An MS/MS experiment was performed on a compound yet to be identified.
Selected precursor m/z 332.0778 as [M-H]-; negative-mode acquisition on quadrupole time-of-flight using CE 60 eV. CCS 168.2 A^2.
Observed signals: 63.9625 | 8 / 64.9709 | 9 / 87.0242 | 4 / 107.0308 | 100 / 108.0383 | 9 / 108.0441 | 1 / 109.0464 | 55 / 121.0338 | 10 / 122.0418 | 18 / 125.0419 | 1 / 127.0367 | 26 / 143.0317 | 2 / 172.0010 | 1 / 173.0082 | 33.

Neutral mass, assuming [M-H]-: 332.0778 + 1.0073 = 333.0851 Da.
Q: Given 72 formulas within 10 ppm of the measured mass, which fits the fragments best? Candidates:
C14H17F2NO4S +1.3 ppm, 100%
C11H18F3NO5S -2.1 ppm, 98%
C9H18ClF2N5O2S +3.9 ppm, 99%
C8H18F2N5O3PS +4.4 ppm, 99%
Best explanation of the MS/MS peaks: C14H17F2NO4S (+1.3 ppm, RDBE 6).
How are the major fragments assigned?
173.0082 C7H6FO2S-, loss of C7H10FNO2
127.0367 C7H5F2-, loss of C7H11NO4S
109.0464 C7H6F-, loss of C7H10FNO4S
108.0383 C7H5F-, loss of C7H11FNO4S
87.0242 C7H3-, loss of C7H13F2NO4S
64.9709 HO2S-, loss of C14H15F2NO2
63.9625 O2S-, loss of C14H16F2NO2
Structural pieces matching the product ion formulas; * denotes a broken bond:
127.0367 *c1cc(C)c(F)cc1F
Assigned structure Cc1cc(S(=O)(=O)N2CCCCC2CC(=O)O)c(F)cc1F; molecular formula C14H17F2NO4S.
